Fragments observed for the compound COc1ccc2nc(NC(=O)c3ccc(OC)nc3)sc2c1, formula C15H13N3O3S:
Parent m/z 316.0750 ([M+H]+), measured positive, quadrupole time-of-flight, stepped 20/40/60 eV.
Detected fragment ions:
> 80.0497 / 33 [C5H6N+]
> 93.0210 / 59 [C5H3NO+]
> 95.0129 / 136
> 108.0448 / 125 [C6H6NO+]
> 122.0243 / 22 [C6H4NO2+]
> 136.0399 / 1000 [C7H6NO2+]
> 316.0756 / 280 [C15H14N3O3S+]
CCS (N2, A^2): 171.9
